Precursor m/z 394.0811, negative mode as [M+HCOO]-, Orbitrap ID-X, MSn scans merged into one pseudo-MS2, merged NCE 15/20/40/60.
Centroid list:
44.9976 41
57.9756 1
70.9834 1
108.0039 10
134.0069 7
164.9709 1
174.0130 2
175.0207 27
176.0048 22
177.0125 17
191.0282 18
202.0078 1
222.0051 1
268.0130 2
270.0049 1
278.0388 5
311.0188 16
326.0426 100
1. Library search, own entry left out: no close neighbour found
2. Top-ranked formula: C14H20FNO4S2
3. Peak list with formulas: 108.0039 C6H4S-
4. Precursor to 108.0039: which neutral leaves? C9H17FNO6S
5. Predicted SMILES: Cc1cc(S(=O)(=O)N2CC(S(=O)(=O)CC(C)C)C2)ccc1F
